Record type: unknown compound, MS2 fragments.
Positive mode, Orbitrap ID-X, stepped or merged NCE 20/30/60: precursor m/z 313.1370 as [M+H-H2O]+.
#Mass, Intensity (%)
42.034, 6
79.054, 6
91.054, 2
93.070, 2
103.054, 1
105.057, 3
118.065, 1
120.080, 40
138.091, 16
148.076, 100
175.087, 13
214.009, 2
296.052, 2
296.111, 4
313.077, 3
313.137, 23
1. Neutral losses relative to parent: H3N (ammonia) to 296.111
2. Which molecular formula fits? C18H22N2O2S
3. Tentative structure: CN(C)c1cccc(C(=O)NCC2(O)CCCc3sccc32)c1
